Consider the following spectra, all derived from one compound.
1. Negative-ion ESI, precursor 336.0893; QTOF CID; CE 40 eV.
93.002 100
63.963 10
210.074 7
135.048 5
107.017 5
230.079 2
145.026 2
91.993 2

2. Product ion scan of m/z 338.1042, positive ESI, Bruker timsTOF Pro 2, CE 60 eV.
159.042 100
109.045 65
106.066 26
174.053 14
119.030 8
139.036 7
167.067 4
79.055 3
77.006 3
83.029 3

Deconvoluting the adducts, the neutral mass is 337.0966 from 336.0893 as [M-H]-, 337.0969 from 338.1042 as [M+H]+.
Formula	C14H18F3NO3S
Fragments	from the [M-H]- precursor, 210.074 C11H10F2NO-; 135.048 C5H11O2S-; 107.017 C3H7O2S-; 93.002 C2H5O2S-; 63.963 O2S-
Smiles	CC(C)S(=O)(=O)C(C)C(=O)NCc1ccc(C(F)(F)F)cc1
